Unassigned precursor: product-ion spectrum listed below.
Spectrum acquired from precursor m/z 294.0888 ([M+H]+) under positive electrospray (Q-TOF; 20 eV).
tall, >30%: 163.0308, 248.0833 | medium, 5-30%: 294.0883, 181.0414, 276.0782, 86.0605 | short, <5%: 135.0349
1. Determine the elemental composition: C13H12FN3O4
2. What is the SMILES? O=C(O)C1COCCN1C(=O)c1cc(F)cc2[nH]cnc12
